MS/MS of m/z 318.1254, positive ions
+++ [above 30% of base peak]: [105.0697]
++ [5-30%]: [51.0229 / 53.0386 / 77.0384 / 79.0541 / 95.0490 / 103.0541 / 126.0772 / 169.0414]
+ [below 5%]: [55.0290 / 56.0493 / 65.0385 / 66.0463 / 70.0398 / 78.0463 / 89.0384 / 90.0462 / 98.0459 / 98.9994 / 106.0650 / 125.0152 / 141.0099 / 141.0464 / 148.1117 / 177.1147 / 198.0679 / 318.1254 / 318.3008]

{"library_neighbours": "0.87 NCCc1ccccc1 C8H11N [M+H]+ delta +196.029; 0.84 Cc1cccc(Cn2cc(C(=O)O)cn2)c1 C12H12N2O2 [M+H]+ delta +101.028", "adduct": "[M+H]+", "neutral_mass": "317.1183", "formula": "C18H20ClNO2", "diagnostic_ions": "125.0152 = chlorobenzyl; 77.0384 = phenyl", "smiles": "Cc1ccc(CNC(=O)C(C)Oc2ccc(Cl)cc2C)cc1", "name": "2-(4-chloro-2-methylphenoxy)-N-(4-methylbenzyl)propanamide", "instrument": "Orbitrap ID-X, MSn scans merged into one pseudo-MS2", "collision_energy": "stepped or merged NCE 20/30/40/60"}
